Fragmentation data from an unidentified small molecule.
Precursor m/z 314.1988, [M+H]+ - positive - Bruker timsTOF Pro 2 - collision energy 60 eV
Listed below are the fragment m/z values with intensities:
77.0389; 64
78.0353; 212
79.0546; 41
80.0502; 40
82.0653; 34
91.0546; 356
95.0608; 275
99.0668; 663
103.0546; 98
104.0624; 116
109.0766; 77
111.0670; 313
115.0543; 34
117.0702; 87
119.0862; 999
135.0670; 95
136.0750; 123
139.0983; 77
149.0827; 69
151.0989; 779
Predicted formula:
C17H23N5O
What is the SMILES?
Cc1ccc(CC(=O)N2CCCC2c2nc(N)n(C)n2)cc1C
